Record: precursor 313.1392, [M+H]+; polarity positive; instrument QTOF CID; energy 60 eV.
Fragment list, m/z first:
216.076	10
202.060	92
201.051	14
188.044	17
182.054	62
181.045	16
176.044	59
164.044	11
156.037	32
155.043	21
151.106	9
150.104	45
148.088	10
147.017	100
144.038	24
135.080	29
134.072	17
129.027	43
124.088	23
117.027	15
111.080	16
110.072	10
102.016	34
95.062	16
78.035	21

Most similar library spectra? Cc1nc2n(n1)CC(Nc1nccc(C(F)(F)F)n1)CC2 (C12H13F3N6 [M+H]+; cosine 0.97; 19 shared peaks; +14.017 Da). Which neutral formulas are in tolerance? C20H18F2O (-2.1 ppm), C13H15F3N6 (+2.9 ppm), C10H22ClFN6S (+6.4 ppm), C13H25ClO6 (-6.5 ppm); 41 CHNOPSFCl formulas within 10 ppm. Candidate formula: C13H15F3N6. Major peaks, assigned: 202.060 C8H7F3N3+; 182.054 C8H6F2N3+; 147.017 C5H2F3N2+. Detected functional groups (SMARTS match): pyrimidine; trifluoromethyl. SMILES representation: CCc1nnc2n1CC(Nc1nccc(C(F)(F)F)n1)CC2. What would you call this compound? N-{3-ethyl-5H,6H,7H,8H-[1,2,4]triazolo[4,3-a]pyridin-6-yl}-4-(trifluoromethyl)pyrimidin-2-amine.
